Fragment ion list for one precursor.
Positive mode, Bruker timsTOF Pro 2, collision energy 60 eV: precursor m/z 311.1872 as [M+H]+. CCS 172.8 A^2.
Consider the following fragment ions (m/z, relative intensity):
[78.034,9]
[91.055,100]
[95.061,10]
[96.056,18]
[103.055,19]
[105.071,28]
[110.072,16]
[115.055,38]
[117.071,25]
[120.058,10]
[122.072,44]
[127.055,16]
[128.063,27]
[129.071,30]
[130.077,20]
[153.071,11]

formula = C18H22N4O
smiles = C(=O)(NC1CCc2ncnn2C1)C1(CCc2ccccc2)CC1
